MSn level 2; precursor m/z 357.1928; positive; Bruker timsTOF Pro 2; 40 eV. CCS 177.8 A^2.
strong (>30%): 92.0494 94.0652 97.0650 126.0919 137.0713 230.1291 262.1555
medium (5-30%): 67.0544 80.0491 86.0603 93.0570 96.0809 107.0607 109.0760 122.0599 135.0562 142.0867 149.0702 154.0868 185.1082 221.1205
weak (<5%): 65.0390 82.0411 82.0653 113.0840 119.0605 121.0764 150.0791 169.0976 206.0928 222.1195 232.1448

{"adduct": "[M+H]+", "formula": "C19H24N4O3", "smiles": "c1ccncc1CNC(=O)CN1CC(OC)CC1COc1cccnc1"}
